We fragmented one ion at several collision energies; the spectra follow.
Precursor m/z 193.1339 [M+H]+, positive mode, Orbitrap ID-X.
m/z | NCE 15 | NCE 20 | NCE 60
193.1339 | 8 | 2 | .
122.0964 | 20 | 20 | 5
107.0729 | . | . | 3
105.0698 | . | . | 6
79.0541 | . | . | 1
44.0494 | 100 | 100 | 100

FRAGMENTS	122.0964 C8H12N+, 44.0494 C2H6N+
FORMULA	C11H16N2O
SMILES	Cc1cccc(C)c1NC(=O)C(C)N
NAME	tocainide
